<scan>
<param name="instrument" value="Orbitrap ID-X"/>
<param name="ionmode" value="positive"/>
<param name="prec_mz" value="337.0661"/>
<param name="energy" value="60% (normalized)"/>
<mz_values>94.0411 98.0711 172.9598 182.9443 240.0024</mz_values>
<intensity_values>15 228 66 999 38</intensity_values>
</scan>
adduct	[M+H]+
neutral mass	336.0586
precursor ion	C14H18BrN4O+
fragments	240.0024 C10H11BrNO+; 182.9443 C7H4BrO+; 98.0711 C4H8N3+
formula	C14H17BrN4O
rdbe	8
groups	amide, benzene ring, aryl bromide
smiles	Cc1nc(C)n(C(C)CNC(=O)c2cccc(Br)c2)n1
